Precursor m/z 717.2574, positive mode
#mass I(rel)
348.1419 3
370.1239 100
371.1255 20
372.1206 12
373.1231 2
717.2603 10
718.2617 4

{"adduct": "[2M+Na]+", "neutral_mass": "347.1337", "formula": "C14H25N3O3S2", "instrument": "Bruker timsTOF Pro 2", "collision_energy": "20 eV", "ccs": "259.4"}
